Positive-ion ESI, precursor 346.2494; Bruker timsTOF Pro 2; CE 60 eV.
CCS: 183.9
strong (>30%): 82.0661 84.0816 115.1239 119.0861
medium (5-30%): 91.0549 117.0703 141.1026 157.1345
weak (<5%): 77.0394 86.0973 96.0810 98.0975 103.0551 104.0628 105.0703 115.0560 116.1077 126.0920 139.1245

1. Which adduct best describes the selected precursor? [M+H]+
2. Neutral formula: C20H31N3O2
3. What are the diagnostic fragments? 91.0549 = benzyl/tropylium
4. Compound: 3-[(1-acetylpyrrolidin-3-yl)methyl]-1-[1-(3,5-dimethylphenyl)propan-2-yl]-3-methylurea
5. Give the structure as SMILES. CC(=O)N1CCC(CN(C)C(=O)NC(C)Cc2cc(C)cc(C)c2)C1
